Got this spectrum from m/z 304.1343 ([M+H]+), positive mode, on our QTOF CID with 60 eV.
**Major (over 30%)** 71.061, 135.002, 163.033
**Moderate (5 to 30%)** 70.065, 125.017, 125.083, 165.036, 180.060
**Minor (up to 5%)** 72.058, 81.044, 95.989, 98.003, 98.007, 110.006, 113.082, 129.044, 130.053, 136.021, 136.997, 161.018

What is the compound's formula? C13H17N7S
Which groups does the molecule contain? aniline nitrogen, thiophene, pyrimidine
Q: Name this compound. 5-[({2-ethylthieno[2,3-d]pyrimidin-4-yl}amino)methyl]-N,N-dimethyl-4H-1,2,4-triazol-3-amine
SMILES: CCc1nc(NCc2nnc(N(C)C)[nH]2)c2ccsc2n1
